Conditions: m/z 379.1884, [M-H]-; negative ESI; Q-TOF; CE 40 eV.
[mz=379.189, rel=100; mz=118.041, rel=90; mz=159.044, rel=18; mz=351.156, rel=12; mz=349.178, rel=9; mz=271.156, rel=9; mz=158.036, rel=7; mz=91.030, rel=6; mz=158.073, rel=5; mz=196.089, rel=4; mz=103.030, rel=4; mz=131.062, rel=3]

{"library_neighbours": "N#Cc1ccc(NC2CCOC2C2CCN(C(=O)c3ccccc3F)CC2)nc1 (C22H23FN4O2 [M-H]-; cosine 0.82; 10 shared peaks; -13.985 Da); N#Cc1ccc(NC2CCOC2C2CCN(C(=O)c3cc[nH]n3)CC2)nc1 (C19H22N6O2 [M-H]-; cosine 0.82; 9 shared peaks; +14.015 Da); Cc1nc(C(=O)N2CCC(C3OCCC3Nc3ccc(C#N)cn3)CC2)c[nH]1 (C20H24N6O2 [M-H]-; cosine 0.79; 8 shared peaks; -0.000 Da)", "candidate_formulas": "C12H28N8O4S (+0.7 ppm), C20H24N6O2 (-1.0 ppm), C18H34FO3PS (+1.7 ppm), C16H29F5O4 (-7.7 ppm); 61 CHNOPSFCl formulas within 10 ppm", "formula": "C20H24N6O2", "fragments": "351.156 C18H19N6O2-; 349.178 C19H21N6O-; 271.156 C15H19N4O-; 158.036 C8H4N3O-; 118.041 C6H4N3-", "smiles": "Cn1cnc(C(=O)N2CCC(C3OCCC3Nc3ccc(C#N)cn3)CC2)c1"}
